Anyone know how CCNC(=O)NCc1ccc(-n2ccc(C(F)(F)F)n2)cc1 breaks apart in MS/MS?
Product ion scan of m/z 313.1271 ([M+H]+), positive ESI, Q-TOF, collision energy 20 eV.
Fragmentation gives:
225.0640(100) "C11H8F3N2+"; 313.1272(16) "C14H16F3N4O+"; 213.0638(14) "C10H8F3N2+"; 101.0711(6) "C4H9N2O+"
